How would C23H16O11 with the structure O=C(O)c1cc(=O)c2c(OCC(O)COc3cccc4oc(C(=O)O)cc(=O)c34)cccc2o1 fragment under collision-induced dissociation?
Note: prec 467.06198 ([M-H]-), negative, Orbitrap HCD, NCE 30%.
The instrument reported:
MZ	109.02944	135.00877	161.02437	185.02412	187.03979	305.04434	322.04700	379.08093
abundance	32	27	44	26	100	73	49	91
ion	-	-	C9H5O3-	C11H5O3-	C11H7O3-	-	-	C21H15O7-
